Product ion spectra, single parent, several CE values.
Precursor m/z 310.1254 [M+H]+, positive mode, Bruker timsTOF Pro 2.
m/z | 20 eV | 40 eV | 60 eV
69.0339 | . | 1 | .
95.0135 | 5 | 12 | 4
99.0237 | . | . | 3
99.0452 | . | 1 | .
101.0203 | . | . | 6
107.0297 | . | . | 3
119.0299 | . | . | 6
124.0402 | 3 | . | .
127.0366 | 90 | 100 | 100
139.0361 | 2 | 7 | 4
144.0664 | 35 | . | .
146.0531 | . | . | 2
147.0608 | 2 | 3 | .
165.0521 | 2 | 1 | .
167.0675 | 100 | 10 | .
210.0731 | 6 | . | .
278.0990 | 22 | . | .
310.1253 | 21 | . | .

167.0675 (C10H9F2+) rules the low-energy spectrum, and 127.0366 (C7H5F2+) rules the high-energy one.
{"fragments": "278.0990 C15H14F2NO2+; 167.0675 C10H9F2+; 144.0664 C6H10NO3+; 127.0366 C7H5F2+", "formula": "C16H17F2NO3", "name": "methyl 1-({[1-(2,6-difluorophenyl)cyclopropyl]methyl}carbamoyl)cyclopropane-1-carboxylate", "smiles": "COC(=O)C1(C(=O)NCC2(c3c(F)cccc3F)CC2)CC1"}
